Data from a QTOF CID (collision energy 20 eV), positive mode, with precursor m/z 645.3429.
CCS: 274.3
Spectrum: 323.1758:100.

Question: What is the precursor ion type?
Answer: [2M+H]+
Question: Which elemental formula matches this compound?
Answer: C20H22N2O2
Question: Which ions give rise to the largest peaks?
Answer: 323.1758 C20H23N2O2+
